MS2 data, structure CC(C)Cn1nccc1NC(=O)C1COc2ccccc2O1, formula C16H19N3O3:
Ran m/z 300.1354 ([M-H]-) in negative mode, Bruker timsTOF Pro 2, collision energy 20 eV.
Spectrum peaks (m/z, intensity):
INTENSE: m/z 121.0297 149.0245 300.1360
MODERATE: m/z 93.0354 109.0305
FAINT: m/z 135.0446 190.0987
Ion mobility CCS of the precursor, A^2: 172.9
